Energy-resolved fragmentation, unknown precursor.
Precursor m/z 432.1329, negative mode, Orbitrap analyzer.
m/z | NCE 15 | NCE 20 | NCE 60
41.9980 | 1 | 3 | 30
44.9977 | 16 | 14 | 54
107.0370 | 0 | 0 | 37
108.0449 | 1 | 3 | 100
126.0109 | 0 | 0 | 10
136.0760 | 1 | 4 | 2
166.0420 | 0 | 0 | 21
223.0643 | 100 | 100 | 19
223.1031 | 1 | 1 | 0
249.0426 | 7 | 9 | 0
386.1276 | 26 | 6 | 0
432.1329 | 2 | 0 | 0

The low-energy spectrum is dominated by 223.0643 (C11H12ClN2O-), the high-energy spectrum by 108.0449 (C6H6NO-).
Adduct: [M+HCOO]-
Formula: C20H22ClN3O3
Smiles: C1(CNC(=O)Nc2ccccc2OCC)CC(=O)N(c2ccc(Cl)cc2)C1
